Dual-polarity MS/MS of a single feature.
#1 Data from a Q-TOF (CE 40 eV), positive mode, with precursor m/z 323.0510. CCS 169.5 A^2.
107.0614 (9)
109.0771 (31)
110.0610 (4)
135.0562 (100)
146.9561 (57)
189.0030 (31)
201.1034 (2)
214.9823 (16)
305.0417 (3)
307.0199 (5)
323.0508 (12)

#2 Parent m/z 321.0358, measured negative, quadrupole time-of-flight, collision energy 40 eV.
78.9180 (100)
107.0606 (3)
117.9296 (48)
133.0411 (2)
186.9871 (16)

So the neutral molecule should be 322.0437 from 323.0510 as [M+H]+, 322.0431 from 321.0358 as [M-H]-.
{"formula": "C13H15BrN4O", "fragments": "from the [M+H]+ precursor, 214.9823 C7H8BrN2O+, 189.0030 C6H10BrN2+, 146.9561 C3H4BrN2+, 135.0562 C7H7N2O+, 109.0771 C6H9N2+", "smiles": "Cc1ccncc1NC(=O)c1[nH]nc(C(C)C)c1Br", "name": "4-bromo-N-(4-methylpyridin-3-yl)-3-(propan-2-yl)-1H-pyrazole-5-carboxamide"}
